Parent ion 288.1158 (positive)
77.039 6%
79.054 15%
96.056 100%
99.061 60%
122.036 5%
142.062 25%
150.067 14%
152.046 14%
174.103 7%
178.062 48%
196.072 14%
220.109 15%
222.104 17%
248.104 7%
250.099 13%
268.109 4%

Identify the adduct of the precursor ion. [M+H]+. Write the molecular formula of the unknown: C12H15F2N3O3. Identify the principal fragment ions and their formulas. 222.104 C11H13FN3O+; 142.062 C5H8N3O2+; 99.061 C6H8F+. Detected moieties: carboxylic acid, amide, pyrazole. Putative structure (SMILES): O=C(O)Cn1ccc(NC(=O)C2CCC(F)(F)CC2)n1. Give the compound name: 2-[3-(4,4-difluorocyclohexaneamido)-1H-pyrazol-1-yl]acetic acid. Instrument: Bruker timsTOF Pro 2. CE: 40 eV. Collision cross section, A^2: 168.5.
